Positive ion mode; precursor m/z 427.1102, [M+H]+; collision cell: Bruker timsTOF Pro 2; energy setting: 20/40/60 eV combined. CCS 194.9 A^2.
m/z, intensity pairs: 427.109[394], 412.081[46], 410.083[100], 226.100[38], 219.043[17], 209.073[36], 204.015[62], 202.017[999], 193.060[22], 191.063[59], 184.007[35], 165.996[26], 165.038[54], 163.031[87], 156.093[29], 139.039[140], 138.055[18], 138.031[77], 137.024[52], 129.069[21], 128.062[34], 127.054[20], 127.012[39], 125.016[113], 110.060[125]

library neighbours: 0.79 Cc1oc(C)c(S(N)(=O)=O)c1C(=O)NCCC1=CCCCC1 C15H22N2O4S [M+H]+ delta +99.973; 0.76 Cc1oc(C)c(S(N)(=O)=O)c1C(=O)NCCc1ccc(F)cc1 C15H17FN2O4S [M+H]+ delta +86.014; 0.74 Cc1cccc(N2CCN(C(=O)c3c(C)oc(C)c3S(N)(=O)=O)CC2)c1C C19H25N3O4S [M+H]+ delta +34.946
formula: C19H23ClN2O5S
fragments: 410.083 C19H21ClNO5S+, 202.017 C7H8NO4S+, 163.031 C10H8Cl+, 125.016 C7H6Cl+, 110.060 C6H8NO+
groups: amide, sulfonamide, benzene ring, furan, aryl chloride
name: N-{[4-(3-chlorophenyl)oxan-4-yl]methyl}-2,5-dimethyl-4-sulfamoylfuran-3-carboxamide
smiles: Cc1oc(C)c(S(N)(=O)=O)c1C(=O)NCC1(c2cccc(Cl)c2)CCOCC1
